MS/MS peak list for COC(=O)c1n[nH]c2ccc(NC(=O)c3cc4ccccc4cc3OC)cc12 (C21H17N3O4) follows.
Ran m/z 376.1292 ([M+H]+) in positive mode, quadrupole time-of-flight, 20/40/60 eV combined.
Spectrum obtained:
s (>30%): [127.055 [C10H7+]; 185.060 [C12H9O2+]; 344.104 [C20H14N3O3+]]
m (5-30%): [129.070 [C10H9+]; 142.042 [C8H4N3+]; 170.037 [C9H4N3O+]; 329.080; 376.130 [C21H18N3O4+]]
